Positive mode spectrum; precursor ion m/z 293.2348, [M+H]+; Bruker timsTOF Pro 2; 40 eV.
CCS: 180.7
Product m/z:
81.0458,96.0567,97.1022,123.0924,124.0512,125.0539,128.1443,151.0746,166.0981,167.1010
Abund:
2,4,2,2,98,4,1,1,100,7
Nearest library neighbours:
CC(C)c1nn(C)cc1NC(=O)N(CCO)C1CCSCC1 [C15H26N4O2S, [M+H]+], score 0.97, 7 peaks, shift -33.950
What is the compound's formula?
C16H28N4O
Identify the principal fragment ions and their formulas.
166.0981 C8H12N3O+, 124.0512 C5H6N3O+, 96.0567 C4H6N3+
Inferred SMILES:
CC(C)c1nn(C)cc1NC(=O)N(C)CC1CCCCC1
Exam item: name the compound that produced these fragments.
1-(cyclohexylmethyl)-1-methyl-3-[1-methyl-3-(propan-2-yl)-1H-pyrazol-4-yl]urea
